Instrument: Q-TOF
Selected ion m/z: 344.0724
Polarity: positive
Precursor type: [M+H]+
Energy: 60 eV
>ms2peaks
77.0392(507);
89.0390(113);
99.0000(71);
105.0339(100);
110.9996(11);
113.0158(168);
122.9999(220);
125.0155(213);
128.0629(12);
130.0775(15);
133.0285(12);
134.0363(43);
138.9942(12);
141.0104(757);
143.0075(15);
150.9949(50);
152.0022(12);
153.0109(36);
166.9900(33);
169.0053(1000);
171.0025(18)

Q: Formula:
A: C15H18ClNO4S
Q: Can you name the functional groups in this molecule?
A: carboxylic acid; tertiary amine; benzene ring; aryl chloride
Q: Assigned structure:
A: C=CCN(Cc1cc(C(=O)O)ccc1Cl)C1CCS(=O)(=O)C1
